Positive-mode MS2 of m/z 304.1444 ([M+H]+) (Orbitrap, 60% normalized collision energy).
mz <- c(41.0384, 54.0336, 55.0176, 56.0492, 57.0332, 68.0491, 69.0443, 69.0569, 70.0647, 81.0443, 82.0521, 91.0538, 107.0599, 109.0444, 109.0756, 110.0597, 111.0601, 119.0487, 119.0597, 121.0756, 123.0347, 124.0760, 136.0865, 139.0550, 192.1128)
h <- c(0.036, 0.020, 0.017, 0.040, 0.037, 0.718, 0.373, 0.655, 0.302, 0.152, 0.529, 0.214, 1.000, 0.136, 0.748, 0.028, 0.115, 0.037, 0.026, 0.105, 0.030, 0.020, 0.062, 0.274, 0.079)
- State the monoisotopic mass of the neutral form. 303.1383
- Which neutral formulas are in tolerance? C19H17N3O (-0.1 ppm), C11H19ClFN7 (-1.1 ppm), C13H22ClF4N (-1.9 ppm), C16H18FN3O2 (-3.9 ppm), C14H17F4N3 (+4.2 ppm); 15 CHNOPSFCl formulas within 5 ppm
- What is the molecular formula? C16H18FN3O2
- Best-matching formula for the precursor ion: C16H19FN3O2+
- Notable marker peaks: 109.0444 = fluorobenzyl
- Rings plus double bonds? 9
- functional_groups: amide; benzene ring; imidazole; aryl fluoride
- Top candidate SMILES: CC(Oc1ccccc1F)C(=O)N1CC(Cn2ccnc2)C1
